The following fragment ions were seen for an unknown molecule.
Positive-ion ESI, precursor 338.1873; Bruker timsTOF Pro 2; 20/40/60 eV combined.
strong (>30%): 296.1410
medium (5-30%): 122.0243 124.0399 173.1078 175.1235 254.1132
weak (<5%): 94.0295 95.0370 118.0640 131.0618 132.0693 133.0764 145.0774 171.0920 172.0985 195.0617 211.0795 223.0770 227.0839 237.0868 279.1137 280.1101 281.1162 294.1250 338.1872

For [M+H]+ the neutral molecule weighs 338.1873 - 1.0073 = 337.1800.
Accurate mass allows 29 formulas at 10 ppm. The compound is C20H23N3O2 (+3.0 ppm, 11 rings plus double bonds).
Peak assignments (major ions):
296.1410 C17H18N3O2+, loss of propene (C3H6)
175.1235 C11H15N2+, loss of C9H9NO2
173.1078 C11H13N2+, loss of C9H11NO2
124.0399 C6H6NO2+, loss of C14H18N2
122.0243 C6H4NO2+, loss of C14H20N2
Substructure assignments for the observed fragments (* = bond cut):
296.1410 *N1CCN(C(=O)c2ccc(OC(C)C)nc2)c2ccccc21
175.1235 *N1CCN(C2CC2)c2ccccc21
173.1078 *N1CCN(C2CC2)c2ccccc21
124.0399 *Oc1ccc(C(*)=O)cn1
The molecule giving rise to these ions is CC(C)Oc1ccc(C(=O)N2CCN(C3CC3)c3ccccc32)cn1 (C20H23N3O2).
